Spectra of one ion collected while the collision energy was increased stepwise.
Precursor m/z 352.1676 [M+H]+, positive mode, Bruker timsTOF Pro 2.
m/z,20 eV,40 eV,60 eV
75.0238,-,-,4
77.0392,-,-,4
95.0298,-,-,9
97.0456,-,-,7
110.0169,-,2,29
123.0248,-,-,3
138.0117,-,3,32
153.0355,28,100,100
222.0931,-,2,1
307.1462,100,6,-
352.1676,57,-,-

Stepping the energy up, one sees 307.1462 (C16H20FN2O3+) lose its lead to 153.0355 (C8H6FO2+).
Formula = C17H22FN3O4
Smiles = c1(OC)cccc(F)c1C(=O)N1CCN(C2(C(N)=O)CCOC2)CC1
Name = 3-[4-(2-fluoro-6-methoxybenzoyl)piperazin-1-yl]oxolane-3-carboxamide
